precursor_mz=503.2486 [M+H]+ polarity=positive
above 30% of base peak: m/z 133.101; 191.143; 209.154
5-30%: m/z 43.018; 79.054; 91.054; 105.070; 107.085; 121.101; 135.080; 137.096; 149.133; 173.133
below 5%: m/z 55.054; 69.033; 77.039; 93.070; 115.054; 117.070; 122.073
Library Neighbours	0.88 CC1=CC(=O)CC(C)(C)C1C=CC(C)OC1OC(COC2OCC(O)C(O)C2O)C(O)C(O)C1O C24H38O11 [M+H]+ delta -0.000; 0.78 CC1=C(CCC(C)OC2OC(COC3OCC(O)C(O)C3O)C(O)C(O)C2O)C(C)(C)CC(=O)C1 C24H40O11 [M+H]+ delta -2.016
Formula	C24H38O11
Precursor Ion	C24H39O11+
Fragments	209.154 C13H21O2+; 191.143 C13H19O+; 149.133 C11H17+; 137.096 C9H13O+; 133.101 C10H13+; 107.085 C8H11+; 105.070 C8H9+; 91.054 C7H7+
Class	Fatty Acyls / Fatty acyl glycosides
Name	Salvionoside B
Smiles	C1(OC2OCC(O)(CO)C2O)C(OC(C)C=CC2C(C)=CC(=O)CC2(C)C)OC(CO)C(O)C1O
Main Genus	Trifolium
Instrument	Orbitrap ID-X, MSn scans merged into one pseudo-MS2
Collision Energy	NCE 15/20/40/60 merged
